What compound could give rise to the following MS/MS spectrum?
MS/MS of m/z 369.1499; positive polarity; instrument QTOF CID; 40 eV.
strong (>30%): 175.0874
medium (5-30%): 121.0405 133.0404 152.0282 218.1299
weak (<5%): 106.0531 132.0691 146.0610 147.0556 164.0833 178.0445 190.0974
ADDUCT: [M+H]+
FORMULA: C18H20N6OS
SMILES: n1cnc2sccc2c1NCCNC(=O)c1ccc(NCC2CC2)nc1
